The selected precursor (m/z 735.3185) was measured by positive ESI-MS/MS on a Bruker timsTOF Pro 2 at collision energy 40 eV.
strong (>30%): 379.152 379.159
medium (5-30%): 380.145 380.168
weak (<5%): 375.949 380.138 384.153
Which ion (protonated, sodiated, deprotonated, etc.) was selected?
[2M+Na]+
What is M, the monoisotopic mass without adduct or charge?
356.1649
Formula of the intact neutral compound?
C19H21FN4O2
Deduce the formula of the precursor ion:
C38H42F2N8NaO4+
Rings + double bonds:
11
